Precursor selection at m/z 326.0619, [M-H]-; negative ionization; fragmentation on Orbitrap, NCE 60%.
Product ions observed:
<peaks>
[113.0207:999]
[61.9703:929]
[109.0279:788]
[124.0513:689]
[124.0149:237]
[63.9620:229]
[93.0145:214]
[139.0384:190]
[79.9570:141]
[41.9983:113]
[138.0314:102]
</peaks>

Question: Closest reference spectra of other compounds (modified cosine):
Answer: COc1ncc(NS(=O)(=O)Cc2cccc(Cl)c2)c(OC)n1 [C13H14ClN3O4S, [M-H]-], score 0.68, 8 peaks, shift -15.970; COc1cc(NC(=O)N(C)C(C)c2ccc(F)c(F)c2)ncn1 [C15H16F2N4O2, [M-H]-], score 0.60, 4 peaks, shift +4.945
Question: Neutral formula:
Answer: C13H14FN3O4S
Question: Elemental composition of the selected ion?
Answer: C13H13FN3O4S-
Question: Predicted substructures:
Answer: methoxy, sulfonamide, benzene ring, pyrimidine, aryl fluoride
Question: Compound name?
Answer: N-(2,4-dimethoxypyrimidin-5-yl)-1-(2-fluorophenyl)methanesulfonamide
Question: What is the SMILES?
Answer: COc1ncc(NS(=O)(=O)Cc2ccccc2F)c(OC)n1
